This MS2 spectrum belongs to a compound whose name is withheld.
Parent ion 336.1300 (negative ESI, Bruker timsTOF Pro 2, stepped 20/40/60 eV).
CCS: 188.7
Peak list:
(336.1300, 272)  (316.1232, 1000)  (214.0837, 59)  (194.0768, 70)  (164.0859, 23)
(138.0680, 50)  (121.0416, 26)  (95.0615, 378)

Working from [M-H]-: M = 336.1300 + 1.0073 = 337.1373 Da.
48 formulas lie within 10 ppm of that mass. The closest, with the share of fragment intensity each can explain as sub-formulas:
C15H20FN5OS +0.1 ppm, 100%
C14H22ClF2N3O2 +1.2 ppm, 100%
C12H18F3N5O3 +3.3 ppm, 100%
C15H17F2N5O2 +6.7 ppm, 100%
C11H20FN5O6 -7.4 ppm, 100%
C15H20FN5OS and C12H18F3N5O3 tie on the fragments. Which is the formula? C15H20FN5OS (+0.1 ppm, RDBE 8).
Main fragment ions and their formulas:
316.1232 C15H18N5OS-, loss of hydrogen fluoride (FH)
214.0837 C9H13FN3S-, loss of C6H6N2O
138.0680 C6H8N3O-, loss of C9H11FN2S
95.0615 C5H7N2-, loss of C10H12FN3OS
Candidate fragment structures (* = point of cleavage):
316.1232 *C1CC(CNC(=O)Cc2cc(C)[nH]n2)N(Cc2nccs2)C1
214.0837 *NCC1CC(F)CN1Cc1nccs1
138.0680 *NC(=O)Cc1cc(C)[nH]n1
95.0615 *Cc1cc(C)[nH]n1
This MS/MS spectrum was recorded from Cc1cc(CC(=O)NCC2CC(F)CN2Cc2nccs2)n[nH]1, which has the formula C15H20FN5OS.
